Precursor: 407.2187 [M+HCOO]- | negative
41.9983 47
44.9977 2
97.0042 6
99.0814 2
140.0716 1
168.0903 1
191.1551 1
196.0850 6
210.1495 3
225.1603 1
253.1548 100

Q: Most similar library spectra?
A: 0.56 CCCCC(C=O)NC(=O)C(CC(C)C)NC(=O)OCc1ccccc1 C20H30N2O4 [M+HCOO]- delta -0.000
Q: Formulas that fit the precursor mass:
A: C20H30N2O4 (-0.2 ppm), C20H36ClFS (-1.5 ppm), C21H26N6 (-3.9 ppm), C20H33ClF2O (+4.7 ppm); 17 CHNOPSFCl formulas within 5 ppm
Q: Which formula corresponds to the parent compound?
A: C20H30N2O4
Q: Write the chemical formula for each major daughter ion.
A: 253.1548 C13H21N2O3-, 210.1495 C12H20NO2-, 196.0850 C9H12N2O3-, 41.9983 CNO-
Q: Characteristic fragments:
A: 41.9983 = cyanate
Q: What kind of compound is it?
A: Organic acids and derivatives > Carboxylic acids and derivatives > Amino acids, peptides, and analogues
Q: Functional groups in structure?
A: amide, aldehyde, carbamate, benzene ring
Q: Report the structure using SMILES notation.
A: CCC(C)C(NC(=O)OCc1ccccc1)C(=O)NC(C=O)CC(C)C
Q: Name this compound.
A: Z-Ile-Leu-aldehyde
Q: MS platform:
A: Orbitrap ID-X, MSn scans merged into one pseudo-MS2
Q: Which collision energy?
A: NCE 15/20/40/60 merged
